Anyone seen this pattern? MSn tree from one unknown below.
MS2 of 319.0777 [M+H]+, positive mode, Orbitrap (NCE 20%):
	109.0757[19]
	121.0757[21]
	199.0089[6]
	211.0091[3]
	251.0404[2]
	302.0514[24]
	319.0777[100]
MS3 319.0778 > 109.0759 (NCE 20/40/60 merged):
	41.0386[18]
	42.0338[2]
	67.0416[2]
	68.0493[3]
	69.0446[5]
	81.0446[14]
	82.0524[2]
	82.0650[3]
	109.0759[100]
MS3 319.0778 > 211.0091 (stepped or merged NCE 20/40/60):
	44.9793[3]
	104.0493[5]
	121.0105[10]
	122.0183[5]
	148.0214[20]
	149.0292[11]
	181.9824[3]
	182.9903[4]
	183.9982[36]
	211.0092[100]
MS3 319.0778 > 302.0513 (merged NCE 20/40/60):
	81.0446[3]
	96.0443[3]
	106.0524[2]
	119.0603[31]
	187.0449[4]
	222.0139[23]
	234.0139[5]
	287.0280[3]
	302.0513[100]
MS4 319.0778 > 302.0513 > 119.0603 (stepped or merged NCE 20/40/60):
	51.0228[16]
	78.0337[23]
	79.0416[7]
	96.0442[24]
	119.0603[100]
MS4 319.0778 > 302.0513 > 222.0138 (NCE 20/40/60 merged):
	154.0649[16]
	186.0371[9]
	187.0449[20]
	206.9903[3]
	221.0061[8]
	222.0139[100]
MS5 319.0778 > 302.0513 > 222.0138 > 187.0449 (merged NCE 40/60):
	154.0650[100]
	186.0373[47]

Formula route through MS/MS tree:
C15H16ClN4S+ -(C9H7ClN2S)-> C6H9N2+
C15H16ClN4S+ -(C6H8N2)-> C9H8ClN2S+
C15H16ClN4S+ -(H3N)-> C15H13ClN3S+ -(C8H6ClNS)-> C7H7N2+
C15H16ClN4S+ -(H3N)-> C15H13ClN3S+ -(C4H4N2)-> C11H9ClNS+ -(Cl)-> C11H9NS+
1. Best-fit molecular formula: C15H15ClN4S
2. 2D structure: Cc1ccc(Cl)c2sc(N3CC(Cn4ccnc4)C3)nc12
